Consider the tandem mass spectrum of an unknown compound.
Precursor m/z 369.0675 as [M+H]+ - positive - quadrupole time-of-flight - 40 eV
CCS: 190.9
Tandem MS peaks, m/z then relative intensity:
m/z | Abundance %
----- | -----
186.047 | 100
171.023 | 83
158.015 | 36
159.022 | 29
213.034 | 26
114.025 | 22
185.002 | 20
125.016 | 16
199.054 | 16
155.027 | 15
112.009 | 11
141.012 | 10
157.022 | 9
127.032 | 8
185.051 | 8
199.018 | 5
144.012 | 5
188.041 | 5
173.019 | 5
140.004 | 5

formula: C16H17ClN2O4S
smiles: CCOC(=O)c1sc(NC(=O)COc2ccc(Cl)cc2C)nc1C
